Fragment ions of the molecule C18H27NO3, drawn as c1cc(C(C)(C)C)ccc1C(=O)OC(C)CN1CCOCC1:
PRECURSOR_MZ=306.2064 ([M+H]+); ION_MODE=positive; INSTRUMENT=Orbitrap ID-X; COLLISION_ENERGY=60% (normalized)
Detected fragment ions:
1) 41.038   5 <C3H5+>
2) 42.034   6 <C2H4N+>
3) 45.033   4 <C2H5O+>
4) 56.049   8 <C3H6N+>
5) 84.080   18 <C5H10N+>
6) 86.060   10 <C4H8NO+>
7) 98.096   5 <C6H12N+>
8) 105.070   4 <C8H9+>
9) 128.107   100 <C7H14NO+>
10) 146.072   9 <C10H10O+>
11) 154.050   8 <C7H8NO3+>
12) 161.096   84 <C11H13O+>
